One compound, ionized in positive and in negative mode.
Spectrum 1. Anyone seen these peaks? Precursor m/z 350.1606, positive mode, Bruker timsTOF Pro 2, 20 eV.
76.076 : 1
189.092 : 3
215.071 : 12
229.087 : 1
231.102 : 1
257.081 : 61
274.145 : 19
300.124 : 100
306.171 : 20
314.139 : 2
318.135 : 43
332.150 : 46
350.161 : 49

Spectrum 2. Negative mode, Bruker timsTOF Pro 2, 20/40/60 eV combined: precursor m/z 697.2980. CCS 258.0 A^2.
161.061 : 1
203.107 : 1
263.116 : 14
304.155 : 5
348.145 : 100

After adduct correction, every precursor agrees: 349.1533 from 350.1606 as [M+H]+; 349.1526 from 697.2980 as [2M-H]-.
Predicted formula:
C18H23NO6
Annotated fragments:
from the [M+H]+ precursor, 332.150 C18H22NO5+; 318.135 C17H20NO5+; 306.171 C17H24NO4+; 300.124 C17H18NO4+; 257.081 C15H13O4+
Structure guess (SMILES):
COCCN1C(=O)CCC(C(=O)O)C1c1cccc2c1OCCCO2
